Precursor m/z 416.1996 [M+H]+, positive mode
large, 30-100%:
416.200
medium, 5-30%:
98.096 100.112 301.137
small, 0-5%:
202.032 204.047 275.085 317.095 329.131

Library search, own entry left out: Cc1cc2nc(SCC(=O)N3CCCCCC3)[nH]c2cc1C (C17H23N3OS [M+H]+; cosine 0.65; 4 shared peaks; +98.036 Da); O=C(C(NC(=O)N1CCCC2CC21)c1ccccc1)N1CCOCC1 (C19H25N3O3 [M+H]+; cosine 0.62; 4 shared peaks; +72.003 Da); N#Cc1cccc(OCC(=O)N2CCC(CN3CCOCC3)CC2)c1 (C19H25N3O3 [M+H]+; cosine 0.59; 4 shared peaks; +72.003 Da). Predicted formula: C22H29N3O3S. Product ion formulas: 329.131 C18H21N2O2S+, 317.095 C16H17N2O3S+, 301.137 C17H21N2OS+, 275.085 C14H15N2O2S+, 100.112 C6H14N+, 98.096 C6H12N+. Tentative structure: O=C(CSc1cn(CC(=O)N2CCOCC2)c2ccccc12)N1CCCCCC1. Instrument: Orbitrap ID-X. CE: NCE 20.
